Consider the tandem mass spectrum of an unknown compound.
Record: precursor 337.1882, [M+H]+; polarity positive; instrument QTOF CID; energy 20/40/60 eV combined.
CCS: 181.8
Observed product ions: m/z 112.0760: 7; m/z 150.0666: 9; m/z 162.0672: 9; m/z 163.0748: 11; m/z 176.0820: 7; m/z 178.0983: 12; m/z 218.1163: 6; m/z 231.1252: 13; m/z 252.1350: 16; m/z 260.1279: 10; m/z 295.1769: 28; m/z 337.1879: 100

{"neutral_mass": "336.1798", "precursor_ion": "C16H25N4O4+", "fragments": "295.1769 C14H23N4O3+, 252.1350 C12H18N3O3+, 231.1252 C12H15N4O+, 178.0983 C9H12N3O+, 176.0820 C9H10N3O+, 162.0672 C8H8N3O+, 150.0666 C7H8N3O+, 112.0760 C6H10NO+", "neutral_losses": "C2H2O (ketene) to 295.1769", "formula": "C16H24N4O4", "rdbe": "7", "groups": "amide, methoxy, aniline nitrogen, pyridine, piperazine", "smiles": "CCOCC(=O)Nc1ccc(OC)nc1N1CCN(C(C)=O)CC1"}
